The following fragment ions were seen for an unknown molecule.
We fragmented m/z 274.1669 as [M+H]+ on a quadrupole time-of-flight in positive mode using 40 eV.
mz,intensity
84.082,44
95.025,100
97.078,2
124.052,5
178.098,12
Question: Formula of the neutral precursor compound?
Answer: C14H19N5O
Question: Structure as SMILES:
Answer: Cc1cc(C)n(C2CCCN(C(=O)c3cc[nH]n3)C2)n1
